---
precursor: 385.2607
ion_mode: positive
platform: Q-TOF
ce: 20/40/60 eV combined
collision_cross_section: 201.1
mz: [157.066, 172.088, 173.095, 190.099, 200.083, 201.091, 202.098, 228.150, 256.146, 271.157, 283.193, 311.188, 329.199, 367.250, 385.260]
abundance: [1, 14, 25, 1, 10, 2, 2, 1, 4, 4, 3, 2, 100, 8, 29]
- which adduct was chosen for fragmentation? [M+H]+
- Monoisotopic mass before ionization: 384.2525
- The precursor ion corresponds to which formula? C22H33N4O2+
- Proposed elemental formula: C22H32N4O2
- Double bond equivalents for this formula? 9
- Structure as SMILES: c12nc(C3CC3)cc(C(=O)N3CCCC3C(C)(C)O)c1c(C)nn2C(C)(C)C
